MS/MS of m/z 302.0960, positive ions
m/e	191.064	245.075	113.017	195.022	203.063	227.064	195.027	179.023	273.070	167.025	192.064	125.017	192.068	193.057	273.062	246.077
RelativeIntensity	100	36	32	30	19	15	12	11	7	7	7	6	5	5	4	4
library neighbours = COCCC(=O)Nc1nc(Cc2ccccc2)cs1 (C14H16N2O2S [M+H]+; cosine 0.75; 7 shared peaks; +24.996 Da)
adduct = [M+H]+
candidate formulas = C13H9F2N7 (-0.1 ppm), C15H15N3O2S (+0.7 ppm), C8H18ClFN5O2P (+5.5 ppm); 45 CHNOPSFCl formulas within 10 ppm
formula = C15H15N3O2S
smiles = C1C(=O)NCC1C(=O)Nc1nc(Cc2ccccc2)cs1
name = N-(4-benzyl-1,3-thiazol-2-yl)-5-oxopyrrolidine-3-carboxamide
instrument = Bruker timsTOF Pro 2
collision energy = 40 eV
ccs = 171.5
